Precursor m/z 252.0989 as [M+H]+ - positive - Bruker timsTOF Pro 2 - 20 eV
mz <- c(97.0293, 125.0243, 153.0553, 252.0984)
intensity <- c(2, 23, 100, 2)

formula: C11H13N3O4
precursor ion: C11H14N3O4+
smiles: o1c(CNc2nnc(C)o2)ccc1C(=O)OCC
